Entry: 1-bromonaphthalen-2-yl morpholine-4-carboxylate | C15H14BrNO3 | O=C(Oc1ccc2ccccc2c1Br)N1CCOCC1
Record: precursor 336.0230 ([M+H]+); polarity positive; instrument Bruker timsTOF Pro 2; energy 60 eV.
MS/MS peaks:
strong (>30%): 70.029 [C3H4NO+]
medium (5-30%): 114.055 [C5H8NO2+] 126.047 [C10H6+]
Collision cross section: 162.2
